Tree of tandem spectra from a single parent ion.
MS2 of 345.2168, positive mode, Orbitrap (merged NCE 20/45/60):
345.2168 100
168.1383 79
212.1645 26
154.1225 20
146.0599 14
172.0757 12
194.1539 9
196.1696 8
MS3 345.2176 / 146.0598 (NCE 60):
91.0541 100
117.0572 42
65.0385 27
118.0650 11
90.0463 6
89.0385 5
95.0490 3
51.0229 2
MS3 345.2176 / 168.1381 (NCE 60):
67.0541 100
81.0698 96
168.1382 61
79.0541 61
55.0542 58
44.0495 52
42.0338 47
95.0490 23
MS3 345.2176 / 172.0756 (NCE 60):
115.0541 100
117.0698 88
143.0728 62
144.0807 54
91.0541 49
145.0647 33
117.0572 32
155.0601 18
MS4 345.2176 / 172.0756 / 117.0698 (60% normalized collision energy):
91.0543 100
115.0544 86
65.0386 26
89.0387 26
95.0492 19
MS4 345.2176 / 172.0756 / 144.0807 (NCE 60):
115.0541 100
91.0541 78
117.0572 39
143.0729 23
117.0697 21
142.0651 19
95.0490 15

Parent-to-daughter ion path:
C20H29N2O3+, minus C11H21NO2 gives C9H8NO+
C20H29N2O3+, minus C10H11NO2 gives C10H18NO+
C20H29N2O3+, minus C9H19NO2 gives C11H10NO+, minus C2HNO gives C9H9+
C20H29N2O3+, minus C9H19NO2 gives C11H10NO+, minus CO gives C10H10N+
ADDUCT: [M+H]+
FORMULA: C20H28N2O3
SMILES: OC(COc1ccc2cc[nH]c2c1)CN1CCC2(CCOCC2)CC1
